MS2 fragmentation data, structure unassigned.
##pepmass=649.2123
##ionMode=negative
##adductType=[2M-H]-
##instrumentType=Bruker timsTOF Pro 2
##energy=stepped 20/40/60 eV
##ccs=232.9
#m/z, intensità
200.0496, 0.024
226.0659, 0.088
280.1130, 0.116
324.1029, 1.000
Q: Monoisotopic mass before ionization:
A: 325.1096
Q: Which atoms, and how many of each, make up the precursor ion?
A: C28H37N6O8S2-
Q: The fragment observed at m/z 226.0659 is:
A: C9H12N3O2S-
Q: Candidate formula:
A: C14H19N3O4S
Q: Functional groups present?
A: carboxylic acid, sulfonamide, pyridine, pyrrolidine
Q: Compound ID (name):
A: 7-{[6-(dimethylamino)pyridin-3-yl]sulfonyl}-7-azabicyclo[2.2.1]heptane-2-carboxylic acid
Q: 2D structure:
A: CN(C)c1ccc(S(=O)(=O)N2C3CCC2C(C(=O)O)C3)cn1
